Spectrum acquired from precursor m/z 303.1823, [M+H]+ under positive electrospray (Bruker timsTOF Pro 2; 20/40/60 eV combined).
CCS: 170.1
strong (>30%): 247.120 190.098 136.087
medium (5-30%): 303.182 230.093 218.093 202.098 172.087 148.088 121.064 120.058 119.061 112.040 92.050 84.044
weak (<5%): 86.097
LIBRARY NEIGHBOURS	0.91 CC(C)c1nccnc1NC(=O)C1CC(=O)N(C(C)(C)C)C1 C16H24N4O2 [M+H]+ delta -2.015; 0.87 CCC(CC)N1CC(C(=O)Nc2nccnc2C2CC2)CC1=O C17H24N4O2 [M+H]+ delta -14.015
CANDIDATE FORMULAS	C8H24ClFN8O (+1.5 ppm), C16H22N4O2 (+2.5 ppm), C13H26ClF3N2 (+4.5 ppm), C15H26O6 (+6.9 ppm); 16 CHNOPSFCl formulas within 10 ppm
FORMULA	C16H22N4O2
FRAGMENTS	247.120 C12H15N4O2+; 190.098 C10H12N3O+; 136.087 C7H10N3+
GROUPS	amide; lactam
SMILES	CC(C)(C)N1CC(C(=O)Nc2nccnc2C2CC2)CC1=O
